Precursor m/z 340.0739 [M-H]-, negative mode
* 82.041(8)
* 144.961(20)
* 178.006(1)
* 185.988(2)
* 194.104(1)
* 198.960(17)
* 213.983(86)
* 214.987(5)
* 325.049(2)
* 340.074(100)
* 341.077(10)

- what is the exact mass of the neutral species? 341.0810
- Formulas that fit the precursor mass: C14H17Cl2N5O (+0.5 ppm), C13H17ClN5O2P (+1.0 ppm), C15H17FNO5P (-4.9 ppm), C12H18F2NO6P (-8.2 ppm); 91 CHNOPSFCl formulas within 10 ppm
- Identify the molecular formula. C14H17Cl2N5O
- Name: 1-[1-(3,4-dichlorophenyl)ethyl]-3-methyl-3-[(1-methyl-1H-1,2,4-triazol-5-yl)methyl]urea
- Putative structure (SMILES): CC(NC(=O)N(C)Cc1ncnn1C)c1ccc(Cl)c(Cl)c1
- Instrument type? Bruker timsTOF Pro 2
- Collision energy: 20/40/60 eV combined
- Collision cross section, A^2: 178.7
